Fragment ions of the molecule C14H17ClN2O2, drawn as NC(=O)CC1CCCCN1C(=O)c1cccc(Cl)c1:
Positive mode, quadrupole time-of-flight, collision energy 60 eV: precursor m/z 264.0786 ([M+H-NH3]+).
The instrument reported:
mass/charge      Abundance [%]    label
111.0000         100.0            C6H4Cl+
75.0232          22.0             C6H3+
138.9951         14.8             C7H4ClO+
74.0152          6.5              C6H2+
139.0062         2.4
